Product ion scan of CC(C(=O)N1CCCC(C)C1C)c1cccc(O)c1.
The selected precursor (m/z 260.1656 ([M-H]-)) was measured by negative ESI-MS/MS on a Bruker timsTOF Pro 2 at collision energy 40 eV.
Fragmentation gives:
above 30% of base peak: [119.050 260.167]
5-30%: [106.042 147.045]
below 5%: [244.134]
